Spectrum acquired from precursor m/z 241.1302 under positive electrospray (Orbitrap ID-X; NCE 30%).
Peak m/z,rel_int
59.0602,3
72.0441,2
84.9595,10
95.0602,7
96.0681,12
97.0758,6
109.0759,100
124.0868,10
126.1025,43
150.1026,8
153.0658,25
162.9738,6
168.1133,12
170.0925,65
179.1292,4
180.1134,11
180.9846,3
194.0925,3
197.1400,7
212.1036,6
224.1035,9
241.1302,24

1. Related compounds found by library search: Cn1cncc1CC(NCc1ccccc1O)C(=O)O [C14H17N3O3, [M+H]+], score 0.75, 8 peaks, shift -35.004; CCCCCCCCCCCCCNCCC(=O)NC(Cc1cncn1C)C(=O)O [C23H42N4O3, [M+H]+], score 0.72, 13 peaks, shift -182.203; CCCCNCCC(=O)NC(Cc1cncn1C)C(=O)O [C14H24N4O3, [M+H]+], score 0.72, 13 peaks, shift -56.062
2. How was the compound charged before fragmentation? [M+H]+
3. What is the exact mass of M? 240.1222
4. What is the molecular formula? C10H16N4O3
5. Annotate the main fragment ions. 180.1134 C9H14N3O+; 170.0925 C7H12N3O2+; 168.1133 C8H14N3O+; 153.0658 C7H9N2O2+; 126.1025 C6H12N3+; 124.0868 C6H10N3+; 109.0759 C6H9N2+; 96.0681 C5H8N2+
6. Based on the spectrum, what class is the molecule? Peptidomimetics / Hybrid peptides
7. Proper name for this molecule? Anserine
8. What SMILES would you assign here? Cn1cncc1CC(NC(=O)CCN)C(=O)O
